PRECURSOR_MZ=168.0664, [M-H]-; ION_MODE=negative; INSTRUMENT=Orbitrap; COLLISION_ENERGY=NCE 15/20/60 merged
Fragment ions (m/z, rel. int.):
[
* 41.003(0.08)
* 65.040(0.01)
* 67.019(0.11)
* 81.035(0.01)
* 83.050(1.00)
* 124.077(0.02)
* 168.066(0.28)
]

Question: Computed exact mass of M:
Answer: 169.0739
Question: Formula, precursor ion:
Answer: C8H10NO3-
Question: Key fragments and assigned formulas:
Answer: 67.019 C4H3O-; 41.003 C2HO-
Question: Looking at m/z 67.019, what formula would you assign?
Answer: C4H3O-
Question: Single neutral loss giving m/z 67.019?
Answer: C4H7NO2
Question: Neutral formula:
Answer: C8H11NO3
Question: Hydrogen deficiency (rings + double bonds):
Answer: 4
Question: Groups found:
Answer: carboxylic acid
Question: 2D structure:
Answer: Cc1noc(C)c1C(C)C(=O)O
